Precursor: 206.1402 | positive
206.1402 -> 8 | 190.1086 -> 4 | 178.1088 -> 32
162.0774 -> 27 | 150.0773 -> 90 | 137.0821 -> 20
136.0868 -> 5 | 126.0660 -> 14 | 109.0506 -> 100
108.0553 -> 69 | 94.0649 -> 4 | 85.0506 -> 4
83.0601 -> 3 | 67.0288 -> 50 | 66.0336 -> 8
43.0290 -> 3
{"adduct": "[M+H]+", "formula": "C10H15N5", "neutral_losses": "C2H4 (ethylene) to 178.1088", "smiles": "CCN(CC)c1cc(C)nc2ncnn12", "name": "trapidil", "instrument": "Orbitrap ID-X", "collision_energy": "NCE 60%"}
